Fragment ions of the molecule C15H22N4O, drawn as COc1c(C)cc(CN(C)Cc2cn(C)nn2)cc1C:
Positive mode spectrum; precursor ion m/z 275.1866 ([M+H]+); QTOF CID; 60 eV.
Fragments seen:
# M/Z;Int.;label
77.039;324;C6H5+
79.055;293;
91.055;1000;C7H7+
103.055;236;C8H7+
105.070;645;C8H9+
106.078;408;C8H10+
115.055;52;C9H7+
119.050;47;C8H7O+
119.086;30;C9H11+
133.065;126;C9H9O+
134.073;307;
149.097;317;C10H13O+
Collision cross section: 169.5
